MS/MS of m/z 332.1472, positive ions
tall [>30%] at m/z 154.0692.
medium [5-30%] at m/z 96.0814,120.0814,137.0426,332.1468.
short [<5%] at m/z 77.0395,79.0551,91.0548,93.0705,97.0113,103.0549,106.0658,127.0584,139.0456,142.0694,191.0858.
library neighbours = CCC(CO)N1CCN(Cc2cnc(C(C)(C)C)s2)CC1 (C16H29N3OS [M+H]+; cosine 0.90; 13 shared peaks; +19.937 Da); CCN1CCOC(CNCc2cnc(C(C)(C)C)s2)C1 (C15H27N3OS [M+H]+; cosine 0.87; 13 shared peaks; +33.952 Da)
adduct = [M+H]+
formula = C14H25N3O2S2
smiles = CCS(=O)(=O)N1CCN(Cc2cnc(C(C)(C)C)s2)CC1
name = 1-[(2-tert-butyl-1,3-thiazol-5-yl)methyl]-4-(ethanesulfonyl)piperazine
instrument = Bruker timsTOF Pro 2
collision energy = 20/40/60 eV combined
